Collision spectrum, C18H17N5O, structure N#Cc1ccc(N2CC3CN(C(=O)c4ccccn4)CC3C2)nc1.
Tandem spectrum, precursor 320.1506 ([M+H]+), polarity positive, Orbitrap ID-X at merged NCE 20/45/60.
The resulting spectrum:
High, over 30%: m/z 96.0440 [C5H6NO+]; 320.1504 [C18H18N5O+]
Mid, 5 to 30%: m/z 44.0493 [C2H6N+]; 78.0335 [C5H4N+]; 108.0440 [C6H6NO+]; 124.0389; 213.1134 [C12H13N4+]
Low, up to 5%: m/z 106.0282 [C6H4NO+]; 146.0709 [C8H8N3+]
